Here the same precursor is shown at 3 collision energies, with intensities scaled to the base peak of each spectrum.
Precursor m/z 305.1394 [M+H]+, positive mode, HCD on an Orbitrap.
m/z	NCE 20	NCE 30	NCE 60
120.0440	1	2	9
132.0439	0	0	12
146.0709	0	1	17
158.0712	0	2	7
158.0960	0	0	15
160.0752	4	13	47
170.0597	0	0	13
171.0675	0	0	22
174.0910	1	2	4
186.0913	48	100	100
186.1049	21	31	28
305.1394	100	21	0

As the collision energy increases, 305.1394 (C18H17N4O+) gives way to 186.0913 (C12H12NO+) as the dominant ion.
{"formula": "C18H16N4O", "smiles": "N#Cc1ccc(N2CCCC(c3nc4ccccc4o3)C2)nc1", "name": "6-[3-(1,3-Benzoxazol-2-yl)piperidin-1-yl]pyridine-3-carbonitrile"}
